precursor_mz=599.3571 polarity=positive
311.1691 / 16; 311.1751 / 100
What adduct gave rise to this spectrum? [2M+Na]+. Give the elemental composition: C17H24N2O2. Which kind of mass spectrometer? Bruker timsTOF Pro 2. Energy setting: 40 eV. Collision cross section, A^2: 237.2.
